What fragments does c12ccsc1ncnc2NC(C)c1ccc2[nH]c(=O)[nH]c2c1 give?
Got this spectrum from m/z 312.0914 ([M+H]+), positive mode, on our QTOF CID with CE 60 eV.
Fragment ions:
161.071(100) (C9H9N2O+),152.028(84) (C6H6N3S+),133.077(84) (C8H9N2+),135.002(83) (C6H3N2S+),116.050(79)
106.066(60),91.055(56) (C7H7+),118.065(50),119.073(45),143.061(39) (C9H7N2+)
132.069(23) (C8H8N2+),134.048(16),89.039(11),160.064(8),79.055(8)
125.017(8)
CCS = 181.0
